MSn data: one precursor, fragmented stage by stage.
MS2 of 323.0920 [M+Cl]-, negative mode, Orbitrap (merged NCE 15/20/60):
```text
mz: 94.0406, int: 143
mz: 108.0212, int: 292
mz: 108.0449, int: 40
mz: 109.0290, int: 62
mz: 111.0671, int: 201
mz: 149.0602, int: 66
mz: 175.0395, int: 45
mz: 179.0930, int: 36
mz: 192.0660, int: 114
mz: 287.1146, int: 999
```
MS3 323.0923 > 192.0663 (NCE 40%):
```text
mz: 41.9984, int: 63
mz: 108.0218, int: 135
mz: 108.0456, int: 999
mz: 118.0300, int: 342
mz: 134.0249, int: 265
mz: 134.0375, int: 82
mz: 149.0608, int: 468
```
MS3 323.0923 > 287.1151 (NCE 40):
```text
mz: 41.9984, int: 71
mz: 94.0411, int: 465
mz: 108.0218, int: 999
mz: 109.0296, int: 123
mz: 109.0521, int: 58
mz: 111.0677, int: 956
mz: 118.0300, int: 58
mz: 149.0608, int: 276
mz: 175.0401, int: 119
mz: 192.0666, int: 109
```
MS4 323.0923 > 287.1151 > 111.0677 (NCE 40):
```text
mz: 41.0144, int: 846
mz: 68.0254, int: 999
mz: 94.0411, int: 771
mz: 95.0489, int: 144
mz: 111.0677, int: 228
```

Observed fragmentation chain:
C14H16ClN4O3- -(C4H6ClN3)-> C10H10NO3-
C14H16ClN4O3- -(ClH)-> C14H15N4O3- -(C10H8O3)-> C4H7N4-
What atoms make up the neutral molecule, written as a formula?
C14H16N4O3
Enter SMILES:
O1c2ccccc2OC(C(=O)NC(C)c2ncn[nH]2)C1C
